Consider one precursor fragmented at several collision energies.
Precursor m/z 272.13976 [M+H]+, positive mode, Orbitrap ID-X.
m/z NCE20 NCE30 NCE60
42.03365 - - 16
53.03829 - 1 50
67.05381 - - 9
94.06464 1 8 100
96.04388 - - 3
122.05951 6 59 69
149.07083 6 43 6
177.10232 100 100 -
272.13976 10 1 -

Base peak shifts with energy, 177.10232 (C10H13N2O+) first, then 94.06464 (C6H8N+) at the top of the ramp.
Empirical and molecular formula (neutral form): C15H17N3O2. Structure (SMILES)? Cc1nc(C2CC2)oc1C(=O)N(CC)c1ccncc1.
